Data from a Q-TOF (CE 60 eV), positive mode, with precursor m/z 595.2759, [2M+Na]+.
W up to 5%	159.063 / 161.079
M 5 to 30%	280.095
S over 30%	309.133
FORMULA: C15H18N4O2
PRECURSOR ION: C30H36N8NaO4+
FRAGMENTS: 309.133 C15H18N4NaO2+; 161.079 C6H10N4Na+
SMILES: CCOc1ccccc1C(=O)NCc1nncn1C1CC1
